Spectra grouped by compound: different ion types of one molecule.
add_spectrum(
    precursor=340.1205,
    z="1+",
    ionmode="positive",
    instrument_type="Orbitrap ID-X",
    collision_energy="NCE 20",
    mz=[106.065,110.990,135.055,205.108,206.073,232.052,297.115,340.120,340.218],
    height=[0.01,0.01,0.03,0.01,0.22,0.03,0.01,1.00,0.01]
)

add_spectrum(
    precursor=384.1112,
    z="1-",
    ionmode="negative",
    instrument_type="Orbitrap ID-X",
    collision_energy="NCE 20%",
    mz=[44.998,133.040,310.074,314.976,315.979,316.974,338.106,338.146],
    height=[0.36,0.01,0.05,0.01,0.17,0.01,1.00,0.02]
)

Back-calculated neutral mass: 339.1132 from 340.1205 as [M+H]+; 339.1130 from 384.1112 as [M+HCOO]-.
- Formula: C19H18ClN3O
- Propose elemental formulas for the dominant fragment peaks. from the [M+HCOO]- precursor, 338.106 C19H17ClN3O-; 310.074 C17H13ClN3O-
- In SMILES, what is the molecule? CCn1cc(-c2ccc(Cl)cc2)cc1C(=O)NCc1cccnc1
- Identity: 4-(4-CHLOROPHENYL)-1-ETHYL-N-[(PYRIDIN-3-YL)METHYL]-1H-PYRROLE-2-CARBOXAMIDE
